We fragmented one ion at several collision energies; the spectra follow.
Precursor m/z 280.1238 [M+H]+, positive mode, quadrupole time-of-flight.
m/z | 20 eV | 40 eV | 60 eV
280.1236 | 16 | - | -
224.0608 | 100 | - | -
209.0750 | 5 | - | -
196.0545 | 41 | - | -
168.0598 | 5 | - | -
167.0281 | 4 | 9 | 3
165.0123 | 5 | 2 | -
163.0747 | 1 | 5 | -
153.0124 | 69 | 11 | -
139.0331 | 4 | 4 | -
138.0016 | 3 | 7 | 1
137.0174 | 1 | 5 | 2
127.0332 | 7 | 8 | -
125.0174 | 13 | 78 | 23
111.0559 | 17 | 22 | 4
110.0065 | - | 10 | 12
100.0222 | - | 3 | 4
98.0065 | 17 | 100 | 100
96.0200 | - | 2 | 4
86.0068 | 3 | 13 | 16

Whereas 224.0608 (C8H10N5OS+) is the most intense fragment under gentle conditions, 98.0065 (C4H4NS+) prevails under harsh ones.
{"fragments": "224.0608 C8H10N5OS+, 153.0124 C6H5N2OS+, 125.0174 C5H5N2S+, 110.0065 C5H4NS+, 98.0065 C4H4NS+, 86.0068 C3H4NS+", "formula": "C12H17N5OS", "smiles": "CN(Cc1nccs1)C(=O)c1cn(C(C)(C)C)nn1"}
